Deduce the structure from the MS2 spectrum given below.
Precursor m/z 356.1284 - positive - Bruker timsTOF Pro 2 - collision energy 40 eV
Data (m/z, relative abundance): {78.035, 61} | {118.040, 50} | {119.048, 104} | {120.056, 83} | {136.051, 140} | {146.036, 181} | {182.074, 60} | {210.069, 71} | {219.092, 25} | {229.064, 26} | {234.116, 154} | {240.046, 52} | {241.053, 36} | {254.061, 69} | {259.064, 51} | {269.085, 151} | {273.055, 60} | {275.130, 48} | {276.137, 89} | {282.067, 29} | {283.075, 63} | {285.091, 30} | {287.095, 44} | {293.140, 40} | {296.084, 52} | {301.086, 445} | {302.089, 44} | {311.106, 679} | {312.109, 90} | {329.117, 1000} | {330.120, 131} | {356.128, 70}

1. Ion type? [M+H]+
2. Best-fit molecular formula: C18H18ClN5O
3. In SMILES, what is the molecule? CCc1ccc(Cl)c(CC)c1NC(=O)c1ccnc(-n2cncn2)c1
